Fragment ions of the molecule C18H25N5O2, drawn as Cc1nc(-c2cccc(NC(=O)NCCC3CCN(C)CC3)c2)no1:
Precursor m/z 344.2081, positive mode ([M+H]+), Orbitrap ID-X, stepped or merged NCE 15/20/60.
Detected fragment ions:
strong (>30%): 126.127 [C8H16N+] 169.134 [C9H17N2O+] 344.208 [C18H26N5O2+]
medium (5-30%): 44.049 [C2H6N+] 58.065 [C3H8N+] 70.065 [C4H8N+] 134.071 [C7H8N3+] 143.154 [C8H19N2+] 176.082 [C9H10N3O+]
weak (<5%): 55.054 [C4H7+] 67.054 [C5H7+] 92.049 [C6H6N+] 98.096 [C6H12N+] 112.112 [C7H14N+] 174.066 [C9H8N3O+]
